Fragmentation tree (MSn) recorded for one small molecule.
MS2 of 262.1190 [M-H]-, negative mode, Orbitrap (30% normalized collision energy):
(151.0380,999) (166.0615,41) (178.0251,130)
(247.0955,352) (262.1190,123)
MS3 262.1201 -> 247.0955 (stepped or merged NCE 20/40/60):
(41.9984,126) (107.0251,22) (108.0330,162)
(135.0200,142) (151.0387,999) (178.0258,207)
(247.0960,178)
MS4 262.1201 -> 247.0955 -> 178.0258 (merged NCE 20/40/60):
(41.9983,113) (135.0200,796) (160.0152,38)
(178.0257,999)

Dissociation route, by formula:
C13H16N3O3- -(CH3)-> C12H13N3O3- -(C5H9)-> C7H4N3O3-
Formula: C13H17N3O3
Smiles: COc1ncc(NC(=O)C2CC2(C)C)cc1C(N)=O
